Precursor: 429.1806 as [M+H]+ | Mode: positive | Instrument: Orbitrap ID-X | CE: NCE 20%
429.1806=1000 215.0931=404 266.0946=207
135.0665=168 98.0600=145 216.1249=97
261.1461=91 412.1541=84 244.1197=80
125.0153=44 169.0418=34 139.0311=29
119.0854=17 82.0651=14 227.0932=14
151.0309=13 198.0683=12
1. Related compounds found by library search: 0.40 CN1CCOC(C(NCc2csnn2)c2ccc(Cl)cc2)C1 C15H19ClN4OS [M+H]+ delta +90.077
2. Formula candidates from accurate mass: C16H22F2N8O4 (+0.3 ppm), C21H25ClN6O2 (+1.3 ppm), C20H33N2O2PS2 (+2.8 ppm); 88 CHNOPSFCl formulas within 5 ppm
3. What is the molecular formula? C21H25ClN6O2
4. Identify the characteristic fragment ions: 125.0153 = chlorobenzyl
5. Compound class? Carboxylic acids and derivatives / Amino acids, peptides, and analogues
6. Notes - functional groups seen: amide; alcohol; primary amine; benzene ring; piperidine; pyrimidine; aryl chloride
7. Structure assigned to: capivasertib
8. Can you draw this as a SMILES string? NC1(C(=O)NC(CCO)c2ccc(Cl)cc2)CCN(c2ncnc3[nH]ccc23)CC1
